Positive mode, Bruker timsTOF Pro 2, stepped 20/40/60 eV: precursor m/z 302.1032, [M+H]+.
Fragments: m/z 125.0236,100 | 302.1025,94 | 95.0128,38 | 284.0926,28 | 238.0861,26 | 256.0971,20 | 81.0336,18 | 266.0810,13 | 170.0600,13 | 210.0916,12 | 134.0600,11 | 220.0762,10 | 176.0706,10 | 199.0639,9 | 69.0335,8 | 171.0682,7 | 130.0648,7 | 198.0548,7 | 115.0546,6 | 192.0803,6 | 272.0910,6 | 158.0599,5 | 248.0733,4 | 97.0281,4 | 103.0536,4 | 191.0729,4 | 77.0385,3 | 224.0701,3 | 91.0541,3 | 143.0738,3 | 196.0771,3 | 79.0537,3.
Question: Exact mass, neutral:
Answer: 301.0950
Question: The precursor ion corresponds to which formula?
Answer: C16H16NO5+
Question: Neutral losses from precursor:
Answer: H2O (water) to 284.0926, H4O2 (two waters) to 266.0810, CH2O2 (formic acid (or H2O + CO)) to 256.0971
Question: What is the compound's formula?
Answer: C16H15NO5
Question: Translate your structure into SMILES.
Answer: O=C(Nc1ccc(C2CC2C(=O)O)cc1)c1coc(CO)c1
Question: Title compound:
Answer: rac-(1R,2R)-2-{4-[5-(hydroxymethyl)furan-3-amido]phenyl}cyclopropane-1-carboxylic acid
